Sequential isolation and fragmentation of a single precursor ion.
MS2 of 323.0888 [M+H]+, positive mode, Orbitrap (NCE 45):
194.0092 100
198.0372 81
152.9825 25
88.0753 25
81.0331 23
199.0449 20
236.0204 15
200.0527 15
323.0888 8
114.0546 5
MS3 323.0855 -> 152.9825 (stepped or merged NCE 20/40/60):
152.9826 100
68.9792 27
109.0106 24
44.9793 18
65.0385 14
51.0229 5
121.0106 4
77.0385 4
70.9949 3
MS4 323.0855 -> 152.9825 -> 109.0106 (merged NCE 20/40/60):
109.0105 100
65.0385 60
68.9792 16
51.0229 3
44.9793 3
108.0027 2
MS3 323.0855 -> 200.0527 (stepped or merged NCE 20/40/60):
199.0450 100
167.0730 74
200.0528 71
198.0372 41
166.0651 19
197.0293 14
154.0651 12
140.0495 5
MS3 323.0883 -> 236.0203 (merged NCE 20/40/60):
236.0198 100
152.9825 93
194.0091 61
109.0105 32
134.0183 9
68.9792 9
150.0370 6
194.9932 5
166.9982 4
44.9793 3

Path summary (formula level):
C15H19N2O2S2+ -(C4H9NO)-> C11H10NOS2+
Formula	C15H18N2O2S2
Smiles	Cc1nc(-c2cccs2)c(CCC(=O)N2CCOCC2)s1
